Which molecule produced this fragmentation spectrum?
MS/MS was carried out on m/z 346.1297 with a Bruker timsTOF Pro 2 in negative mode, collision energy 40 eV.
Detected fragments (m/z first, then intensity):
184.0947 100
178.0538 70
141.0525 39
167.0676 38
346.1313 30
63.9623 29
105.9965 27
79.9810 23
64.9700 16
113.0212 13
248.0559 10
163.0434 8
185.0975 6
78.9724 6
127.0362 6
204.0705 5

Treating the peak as [M-H]- leaves a neutral of 346.1297 + 1.0073 = 347.1370 Da.
There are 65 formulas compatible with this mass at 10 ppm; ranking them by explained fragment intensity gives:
C16H23F2NO3S +0.9 ppm, 100%
C11H21N7O4S -1.7 ppm, 100%
C10H25N3O8S +2.1 ppm, 100%
C16H23F2NO3S and C11H21N7O4S tie on the fragments. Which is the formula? C16H23F2NO3S (+0.9 ppm, RDBE 5).
Fragment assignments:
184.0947 C10H12F2N-, loss of C6H10O3S
178.0538 C6H12NO3S-, loss of C10H10F2
167.0676 C10H9F2-, loss of C6H13NO3S
141.0525 C8H7F2-, loss of C8H15NO3S
63.9623 O2S-, loss of C16H22F2NO
Substructure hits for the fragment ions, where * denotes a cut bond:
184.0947 *NC(C)CCc1ccc(F)c(F)c1
178.0538 *NS(=O)(=O)CC1CCOCC1
167.0676 *C(C)CCc1ccc(F)c(F)c1
141.0525 *CCc1ccc(F)c(F)c1
The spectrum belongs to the C16H23F2NO3S compound CC(CCc1ccc(F)c(F)c1)NS(=O)(=O)CC1CCOCC1.
